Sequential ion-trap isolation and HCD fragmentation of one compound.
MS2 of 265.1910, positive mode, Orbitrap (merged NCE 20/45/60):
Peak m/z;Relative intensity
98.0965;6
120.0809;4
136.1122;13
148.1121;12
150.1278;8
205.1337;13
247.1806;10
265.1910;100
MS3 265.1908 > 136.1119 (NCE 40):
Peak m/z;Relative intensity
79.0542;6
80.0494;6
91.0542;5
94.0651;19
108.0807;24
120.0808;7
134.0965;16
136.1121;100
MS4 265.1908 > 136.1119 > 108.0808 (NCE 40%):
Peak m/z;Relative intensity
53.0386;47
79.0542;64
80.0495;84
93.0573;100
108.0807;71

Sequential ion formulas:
C15H25N2O2+ -(C6H11NO2)-> C9H14N+ -(C2H4)-> C7H10N+
Q: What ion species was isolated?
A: [M+H]+
Q: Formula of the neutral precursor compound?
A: C15H24N2O2
Q: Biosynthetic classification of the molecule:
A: Alkaloids / Lysine alkaloids
Q: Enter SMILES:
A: O=C1CCCC2C3CCC[N+]4([O-])CCCC(CN12)C34
Q: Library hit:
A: Oxymatrine
Q: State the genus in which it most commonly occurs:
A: Sophora
